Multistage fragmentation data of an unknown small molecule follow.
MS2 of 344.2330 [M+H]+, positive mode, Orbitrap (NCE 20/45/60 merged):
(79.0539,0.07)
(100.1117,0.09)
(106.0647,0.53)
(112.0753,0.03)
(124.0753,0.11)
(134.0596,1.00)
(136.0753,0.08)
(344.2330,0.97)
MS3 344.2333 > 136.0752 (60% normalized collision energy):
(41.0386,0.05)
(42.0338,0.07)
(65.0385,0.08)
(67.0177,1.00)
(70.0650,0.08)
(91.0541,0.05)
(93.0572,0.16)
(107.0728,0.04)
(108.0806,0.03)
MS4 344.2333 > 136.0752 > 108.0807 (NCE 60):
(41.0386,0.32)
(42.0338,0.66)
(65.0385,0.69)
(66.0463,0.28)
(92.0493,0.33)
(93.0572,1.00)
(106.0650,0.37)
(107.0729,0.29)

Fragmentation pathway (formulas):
C20H30N3O2+ -(C12H20N2O)-> C8H10NO+ -(CO)-> C7H10N+
Formula: C20H29N3O2
Name: 2,6-dimethyl-3-[4-(4-methylpiperidine-1-carbonyl)piperidine-1-carbonyl]pyridine
Smiles: C1CN(C(=O)c2ccc(C)nc2C)CCC1C(=O)N1CCC(C)CC1
